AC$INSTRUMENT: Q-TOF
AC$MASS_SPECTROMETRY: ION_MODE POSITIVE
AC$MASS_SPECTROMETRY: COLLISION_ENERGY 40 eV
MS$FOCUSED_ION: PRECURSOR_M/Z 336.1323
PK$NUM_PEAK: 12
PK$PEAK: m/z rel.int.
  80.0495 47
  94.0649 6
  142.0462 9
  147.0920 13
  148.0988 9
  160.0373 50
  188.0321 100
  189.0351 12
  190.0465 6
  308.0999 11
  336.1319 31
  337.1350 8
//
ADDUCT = [M+H]+
CANDIDATE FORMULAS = C17H16F3N3O (+1.4 ppm), C11H18FN5O6 (+2.7 ppm), C8H23Cl2N7O3 (+3.2 ppm), C12H22F4NO3P (-6.9 ppm); 57 CHNOPSFCl formulas within 10 ppm
FORMULA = C17H16F3N3O
PRECURSOR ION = C17H17F3N3O+
SMILES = Cc1nc(C(F)(F)F)ccc1C(=O)N1CCCC1c1ccncc1
NAME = 2-methyl-3-[2-(pyridin-4-yl)pyrrolidine-1-carbonyl]-6-(trifluoromethyl)pyridine
